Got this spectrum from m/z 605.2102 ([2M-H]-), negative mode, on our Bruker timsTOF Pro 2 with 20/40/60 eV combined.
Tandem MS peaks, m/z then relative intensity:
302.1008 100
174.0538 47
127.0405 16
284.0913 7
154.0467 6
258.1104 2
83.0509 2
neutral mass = 303.1082
formula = C14H16F3NO3
fragments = 302.1008 C14H15F3NO3-; 174.0538 C8H7F3N-; 154.0467 C8H6F2N-; 127.0405 C6H7O3-
smiles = Cc1ccc(C(F)(F)F)cc1NC(=O)CC(C)(C)C(=O)O
